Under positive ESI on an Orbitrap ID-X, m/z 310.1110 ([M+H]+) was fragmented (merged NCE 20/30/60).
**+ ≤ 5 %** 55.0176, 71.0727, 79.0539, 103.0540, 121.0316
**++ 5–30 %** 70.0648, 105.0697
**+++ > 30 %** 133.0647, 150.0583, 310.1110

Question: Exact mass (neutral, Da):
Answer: 309.1035
Question: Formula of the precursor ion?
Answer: C15H20NO4S+
Question: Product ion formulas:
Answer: 150.0583 C5H12NO2S+, 133.0647 C9H9O+, 105.0697 C8H9+, 79.0539 C6H7+, 71.0727 C4H9N+, 70.0648 C4H8N+
Question: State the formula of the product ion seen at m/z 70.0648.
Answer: C4H8N+
Question: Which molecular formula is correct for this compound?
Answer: C15H19NO4S
Question: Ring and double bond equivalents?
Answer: 7
Question: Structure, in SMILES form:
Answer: CS(=O)(=O)C1CCN(C(=O)Cc2ccc3c(c2)CCO3)C1
